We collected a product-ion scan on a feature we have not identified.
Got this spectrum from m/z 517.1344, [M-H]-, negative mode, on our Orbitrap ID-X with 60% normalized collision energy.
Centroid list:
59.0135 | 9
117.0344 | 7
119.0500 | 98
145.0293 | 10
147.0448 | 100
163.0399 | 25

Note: [M-H]- assumed; M = 517.1344 + 1.0073 = 518.1417 Da.
Candidates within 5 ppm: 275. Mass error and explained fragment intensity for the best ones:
C20H27ClN4O10 +0.2 ppm, 100%
C31H28Cl2O3 +0.2 ppm, 100%
C19H27N4O11P +0.5 ppm, 100%
C23H29Cl2F5O3 +0.6 ppm, 100%
C25H26O12 -1.4 ppm, 100%
Coverage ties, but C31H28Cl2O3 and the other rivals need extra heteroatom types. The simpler C25H26O12 is right (-1.4 ppm; RDBE 13).
Peak-by-peak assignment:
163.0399 C9H7O3-, loss of C16H18O9; coumarate
147.0448 C9H7O2-, loss of C16H18O10
145.0293 C9H5O2-, loss of C16H20O10
119.0500 C8H7O-, loss of C17H18O11
117.0344 C8H5O-, loss of C17H20O11
59.0135 C2H3O2-, loss of C23H22O10; acetate or sugar cross-ring ion
Result: 10-O-Coumaroyl-10-O-deacetylasperuloside | C25H26O12 | O=C(C=Cc1ccc(O)cc1)OCC1=CC2OC(=O)C3=COC(OC4OC(CO)C(O)C(O)C4O)C1C32
NP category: Terpenoids / Monoterpenoids
